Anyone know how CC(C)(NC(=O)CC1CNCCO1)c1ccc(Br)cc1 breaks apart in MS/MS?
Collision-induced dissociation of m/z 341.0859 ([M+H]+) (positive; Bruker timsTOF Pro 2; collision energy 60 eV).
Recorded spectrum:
tall (30-100%): 84.045 [C4H6NO+],117.071 [C9H9+],118.078 [C9H10+],168.965
medium (5-30%): 86.061 [C4H8NO+],89.040,90.048,91.055,196.997 [C9H10Br+]
short (0-5%): 82.066 [C5H8N+],102.046,180.965 [C8H6Br+]
